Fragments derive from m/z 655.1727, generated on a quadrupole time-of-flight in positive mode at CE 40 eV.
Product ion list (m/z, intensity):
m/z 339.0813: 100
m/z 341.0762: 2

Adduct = [2M+Na]+
Formula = C13H20N2O3S2
Rdbe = 5
